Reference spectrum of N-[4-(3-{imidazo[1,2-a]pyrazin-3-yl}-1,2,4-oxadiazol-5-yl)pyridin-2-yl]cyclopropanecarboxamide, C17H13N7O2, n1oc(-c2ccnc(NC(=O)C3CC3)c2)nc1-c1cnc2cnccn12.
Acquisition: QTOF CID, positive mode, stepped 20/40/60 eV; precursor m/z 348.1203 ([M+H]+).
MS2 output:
productMz=69.034 | h=10
productMz=77.027 | h=3
productMz=79.030 | h=2
productMz=93.046 | h=8
productMz=94.053 | h=51
productMz=121.040 | h=8
productMz=133.077 | h=3
productMz=144.069 | h=7
productMz=145.052 | h=4
productMz=161.046 | h=24
productMz=161.072 | h=8
productMz=162.079 | h=57
productMz=189.067 | h=91
productMz=280.095 | h=30
productMz=330.111 | h=4
productMz=348.121 | h=100
CCS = 191.4
